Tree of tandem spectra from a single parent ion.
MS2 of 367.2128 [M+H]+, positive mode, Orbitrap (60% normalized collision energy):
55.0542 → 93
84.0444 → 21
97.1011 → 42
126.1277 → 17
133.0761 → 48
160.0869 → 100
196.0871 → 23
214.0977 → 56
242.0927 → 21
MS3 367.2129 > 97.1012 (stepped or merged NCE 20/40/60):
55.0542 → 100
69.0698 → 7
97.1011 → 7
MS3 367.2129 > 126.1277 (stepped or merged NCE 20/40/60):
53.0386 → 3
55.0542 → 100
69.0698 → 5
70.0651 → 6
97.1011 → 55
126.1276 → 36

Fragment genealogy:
C21H27N4O2+ -(C14H14N4O2)-> C7H13+
C21H27N4O2+ -(C13H11N3O2)-> C8H16N+
Q: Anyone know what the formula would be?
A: C21H26N4O2
Q: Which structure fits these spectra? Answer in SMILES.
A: c1(-c2ccccc2)[nH]ncc1NC(=O)C1CC(=O)N(C2CCC(C)CC2)C1
